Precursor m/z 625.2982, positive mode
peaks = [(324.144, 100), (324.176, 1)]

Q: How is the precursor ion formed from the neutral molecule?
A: [2M+Na]+
Q: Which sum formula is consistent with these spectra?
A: C15H19N5O2
Q: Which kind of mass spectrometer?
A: Bruker timsTOF Pro 2
Q: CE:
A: stepped 20/40/60 eV
Q: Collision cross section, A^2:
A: 255.4
